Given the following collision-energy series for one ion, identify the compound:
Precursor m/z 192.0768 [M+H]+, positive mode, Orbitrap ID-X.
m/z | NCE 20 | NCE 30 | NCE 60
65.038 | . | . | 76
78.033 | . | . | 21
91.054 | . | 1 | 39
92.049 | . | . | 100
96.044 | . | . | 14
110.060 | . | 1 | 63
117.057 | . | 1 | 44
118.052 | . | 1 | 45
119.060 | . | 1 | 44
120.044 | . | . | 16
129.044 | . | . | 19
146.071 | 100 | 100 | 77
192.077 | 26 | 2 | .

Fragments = 146.071 C8H8N3+, 129.044 C8H5N2+
Formula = C9H9N3O2
Smiles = n1(CC(=O)O)nc(C)c2cccnc21
